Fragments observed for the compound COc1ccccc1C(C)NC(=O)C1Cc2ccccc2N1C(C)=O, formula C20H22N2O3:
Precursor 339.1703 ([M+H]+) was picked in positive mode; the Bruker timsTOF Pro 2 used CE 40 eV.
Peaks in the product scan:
HIGH, above 30% of base peak: [135.0813 105.0702 118.0655]
MID, 5-30%: [103.0549 79.0546 120.0574]
CCS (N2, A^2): 177.5
